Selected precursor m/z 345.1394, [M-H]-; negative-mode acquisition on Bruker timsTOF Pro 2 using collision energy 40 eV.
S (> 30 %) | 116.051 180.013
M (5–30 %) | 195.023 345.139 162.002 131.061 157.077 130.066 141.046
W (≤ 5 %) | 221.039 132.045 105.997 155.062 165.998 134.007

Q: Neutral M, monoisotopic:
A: 346.1463
Q: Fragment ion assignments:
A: 221.039 C10H9N2O2S-, 195.023 C8H7N2O2S-, 180.013 C8H6NO2S-, 162.002 C8H4NOS-, 131.061 C8H7N2-, 116.051 C8H6N-, 105.997 C2H4NO2S-
Q: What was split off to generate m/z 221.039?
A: C7H12N2
Q: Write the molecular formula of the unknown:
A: C17H22N4O2S
Q: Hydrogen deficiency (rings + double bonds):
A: 9
Q: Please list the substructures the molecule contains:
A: nitrile, sulfonamide, benzene ring, pyrazole
Q: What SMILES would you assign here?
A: Cc1ccc(C#N)cc1S(=O)(=O)NC(C)Cc1c(C)nn(C)c1C
